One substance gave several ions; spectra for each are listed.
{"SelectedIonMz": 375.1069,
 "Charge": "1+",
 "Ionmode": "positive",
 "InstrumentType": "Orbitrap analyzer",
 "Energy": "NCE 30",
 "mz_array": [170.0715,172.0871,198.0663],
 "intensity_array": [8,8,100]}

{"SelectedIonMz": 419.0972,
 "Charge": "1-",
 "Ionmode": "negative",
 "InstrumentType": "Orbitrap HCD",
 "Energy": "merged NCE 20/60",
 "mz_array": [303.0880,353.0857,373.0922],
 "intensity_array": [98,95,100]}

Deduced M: 374.0996 from 375.1069 as [M+H]+; 374.0990 from 419.0972 as [M+HCOO]-.
FORMULA	C18H13F3N4O2
FRAGMENTS	from the [M+H]+ precursor, 198.0663 C11H8N3O+, 172.0871 C10H10N3+, 170.0715 C10H8N3+
SMILES	O=C(Nc1ccc(OC(F)F)cc1F)c1cccc(Nc2ncccn2)c1
